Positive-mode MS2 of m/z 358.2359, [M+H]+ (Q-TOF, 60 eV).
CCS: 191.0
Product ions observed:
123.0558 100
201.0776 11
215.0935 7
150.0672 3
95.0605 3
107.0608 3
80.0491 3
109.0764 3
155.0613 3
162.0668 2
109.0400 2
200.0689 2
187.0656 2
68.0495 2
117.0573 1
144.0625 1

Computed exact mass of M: 357.2277
Formula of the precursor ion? C18H28N7O+
Major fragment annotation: 215.0935 C11H11N4O+; 201.0776 C10H9N4O+; 150.0672 C7H8N3O+; 123.0558 C6H7N2O+; 95.0605 C5H7N2+
What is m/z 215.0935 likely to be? C11H11N4O+
The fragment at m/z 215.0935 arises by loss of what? C7H17N3
What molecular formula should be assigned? C18H27N7O
RDB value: 9
Substructure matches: amide, tertiary amine, pyrrolidine, pyrazole
Structure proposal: C1(N(C)C)CCN(Cc2cn(C)nc2C(=O)N2CCc3[nH]ncc3C2)C1
